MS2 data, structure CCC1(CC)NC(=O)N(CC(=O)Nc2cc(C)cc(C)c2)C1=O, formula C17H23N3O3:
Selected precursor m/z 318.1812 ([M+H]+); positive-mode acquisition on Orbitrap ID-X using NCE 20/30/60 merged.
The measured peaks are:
141.102:100[C7H13N2O+] 169.097:69[C8H13N2O2+] 187.108:48 98.096:35[C6H12N+] 197.092:34[C9H13N2O3+] 112.075:17[C6H10NO+] 318.181:13[C17H24N3O3+] 70.065:13[C4H8N+] 300.171:10[C17H22N3O2+] 69.070:8[C5H9+] 122.096:7[C8H12N+] 70.028:6[C3H4NO+] 58.065:5[C3H8N+] 56.049:4[C3H6N+] 84.080:4[C5H10N+] 56.013:4[C2H2NO+]
